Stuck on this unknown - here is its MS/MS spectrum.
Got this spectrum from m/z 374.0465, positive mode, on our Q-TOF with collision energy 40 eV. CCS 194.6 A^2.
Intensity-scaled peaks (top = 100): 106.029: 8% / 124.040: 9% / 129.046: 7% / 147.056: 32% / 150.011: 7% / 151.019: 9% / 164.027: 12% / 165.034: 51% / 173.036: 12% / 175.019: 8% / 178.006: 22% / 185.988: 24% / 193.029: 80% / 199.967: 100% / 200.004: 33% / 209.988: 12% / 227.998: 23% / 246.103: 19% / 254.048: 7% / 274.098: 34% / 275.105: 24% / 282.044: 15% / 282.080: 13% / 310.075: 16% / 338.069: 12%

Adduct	[M+H]+
Formula	C18H13Cl2N3O2
Smiles	c12cc(Cl)cc(Cl)c1N(C(=O)c1cc(-c3cccnc3)on1)CCC2
